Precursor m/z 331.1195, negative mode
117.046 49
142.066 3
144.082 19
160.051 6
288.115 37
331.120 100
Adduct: [M-H]-
Neutral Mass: 332.1273
Candidate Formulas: C10H22ClFN4O5 (+1.5 ppm), C19H16N4O2 (-1.7 ppm), C9H22FN4O6P (+2.0 ppm), C16H19F3O4 (+9.7 ppm); 66 CHNOPSFCl formulas within 10 ppm
Formula: C19H16N4O2
Fragments: 160.051 C8H6N3O-, 144.082 C10H10N-, 142.066 C10H8N-, 117.046 C7H5N2-
Groups: amide; benzene ring; indole
Smiles: Cc1ccc2c(CC(=O)Nc3ccc(-c4nnco4)cc3)c[nH]c2c1
Name: 2-(6-methyl-1H-indol-3-yl)-N-[4-(1,3,4-oxadiazol-2-yl)phenyl]acetamide
Instrument: Bruker timsTOF Pro 2
Collision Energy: 20/40/60 eV combined
Ccs: 198.0
